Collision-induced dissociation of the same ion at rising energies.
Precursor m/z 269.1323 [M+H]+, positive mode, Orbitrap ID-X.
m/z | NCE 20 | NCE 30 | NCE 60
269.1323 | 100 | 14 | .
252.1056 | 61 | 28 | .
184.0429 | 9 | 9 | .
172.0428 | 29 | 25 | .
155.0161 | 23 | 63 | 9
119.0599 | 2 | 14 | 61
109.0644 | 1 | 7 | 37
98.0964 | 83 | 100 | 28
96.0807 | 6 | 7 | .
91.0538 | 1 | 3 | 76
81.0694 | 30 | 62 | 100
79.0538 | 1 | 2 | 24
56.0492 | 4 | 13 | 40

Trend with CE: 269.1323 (C13H21N2O2S+) dominant early, 81.0694 (C6H9+) dominant late.
Q: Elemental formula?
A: C13H20N2O2S
Q: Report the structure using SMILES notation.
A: C1(NS(=O)(=O)c2ccc(C)cc2)CCCCC1N
